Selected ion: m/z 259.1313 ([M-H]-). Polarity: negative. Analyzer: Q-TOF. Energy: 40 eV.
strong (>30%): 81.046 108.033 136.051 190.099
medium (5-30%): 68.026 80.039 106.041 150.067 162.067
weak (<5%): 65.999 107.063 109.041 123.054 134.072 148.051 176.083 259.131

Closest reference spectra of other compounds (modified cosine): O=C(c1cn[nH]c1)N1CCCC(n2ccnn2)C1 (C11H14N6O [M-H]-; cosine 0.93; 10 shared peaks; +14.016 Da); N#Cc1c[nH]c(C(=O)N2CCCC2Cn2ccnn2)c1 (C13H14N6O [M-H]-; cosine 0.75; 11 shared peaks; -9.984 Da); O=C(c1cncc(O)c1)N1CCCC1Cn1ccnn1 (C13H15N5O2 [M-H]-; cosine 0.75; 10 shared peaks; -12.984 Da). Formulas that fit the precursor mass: C12H16N6O (+0.1 ppm), C12H24N2S2 (+1.9 ppm), C11H20F4O2 (-5.3 ppm), C14H25ClS (+7.8 ppm), C6H18F2N6O3 (-8.7 ppm); 13 CHNOPSFCl formulas within 10 ppm. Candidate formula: C12H16N6O. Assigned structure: Cc1[nH]ncc1C(=O)N1CCCC(n2ccnn2)C1.
